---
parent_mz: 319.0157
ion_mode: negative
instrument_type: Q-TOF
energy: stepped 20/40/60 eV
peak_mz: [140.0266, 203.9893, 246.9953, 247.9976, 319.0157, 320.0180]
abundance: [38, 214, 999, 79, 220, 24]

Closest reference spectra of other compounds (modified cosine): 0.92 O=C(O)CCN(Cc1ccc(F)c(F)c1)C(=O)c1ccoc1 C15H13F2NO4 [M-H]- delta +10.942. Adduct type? [M-H]-. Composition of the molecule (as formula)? C11H13ClN2O5S. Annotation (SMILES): CN(CCC(=O)O)S(=O)(=O)c1cc(Cl)cc(C(N)=O)c1.
